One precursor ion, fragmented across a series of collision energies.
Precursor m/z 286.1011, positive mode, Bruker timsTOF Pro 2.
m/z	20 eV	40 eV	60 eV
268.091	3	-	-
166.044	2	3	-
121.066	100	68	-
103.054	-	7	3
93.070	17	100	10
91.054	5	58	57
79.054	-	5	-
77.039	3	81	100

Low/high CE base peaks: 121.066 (C8H9O+) / 77.039 (C6H5+).
Adduct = [M+H]+
Fragments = 121.066 C8H9O+, 93.070 C7H9+, 91.054 C7H7+, 77.039 C6H5+
Formula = C15H15N3OS
Smiles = Cc1nnc(SCc2ccc(CO)cc2)c(C#N)c1C
